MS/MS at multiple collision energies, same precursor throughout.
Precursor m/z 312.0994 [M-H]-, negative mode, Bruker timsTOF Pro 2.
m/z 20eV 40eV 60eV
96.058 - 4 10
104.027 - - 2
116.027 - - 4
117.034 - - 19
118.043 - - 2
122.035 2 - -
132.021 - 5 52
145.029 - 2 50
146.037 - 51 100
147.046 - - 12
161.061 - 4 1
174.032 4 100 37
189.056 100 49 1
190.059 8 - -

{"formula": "C16H15N3O4", "smiles": "COc1ccc2c(CC(=O)NCc3cc[nH]n3)cc(=O)oc2c1", "name": "2-(7-methoxy-2-oxo-2H-chromen-4-yl)-N-[(1H-pyrazol-3-yl)methyl]acetamide"}
